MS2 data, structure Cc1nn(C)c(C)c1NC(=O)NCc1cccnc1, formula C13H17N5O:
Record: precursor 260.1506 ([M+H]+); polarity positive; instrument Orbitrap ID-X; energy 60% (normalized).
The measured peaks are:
high (30-100%): 152.0817 135.0551 93.0570 56.0492 92.0491 83.0601. mid (5-30%): 109.0758 80.0492.
